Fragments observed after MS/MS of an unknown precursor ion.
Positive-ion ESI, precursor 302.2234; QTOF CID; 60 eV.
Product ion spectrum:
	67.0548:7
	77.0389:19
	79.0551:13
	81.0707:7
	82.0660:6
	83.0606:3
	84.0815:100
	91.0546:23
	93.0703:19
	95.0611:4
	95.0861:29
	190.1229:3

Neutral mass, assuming [M+H]+: 302.2234 - 1.0073 = 301.2161 Da.
Mass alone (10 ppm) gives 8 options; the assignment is C18H27N3O, error +2.4 ppm, RDBE 7.
Interpretation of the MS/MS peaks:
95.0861 C7H11+, loss of C11H17N3O
93.0703 C7H9+, loss of C11H19N3O
91.0546 C7H7+, loss of C11H21N3O
84.0815 C5H10N+, loss of C13H18N2O
81.0707 C6H9+, loss of C12H19N3O
79.0551 C6H7+, loss of C12H21N3O
77.0389 C6H5+, loss of C12H23N3O
Confirmed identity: 3,3-dicyclopropyl-1-{2-[(4-methyl-1H-pyrazol-1-yl)methyl]pyrrolidin-1-yl}propan-1-one, C18H27N3O, C1CC1C(CC(=O)N1CCCC1Cn1cc(C)cn1)C1CC1
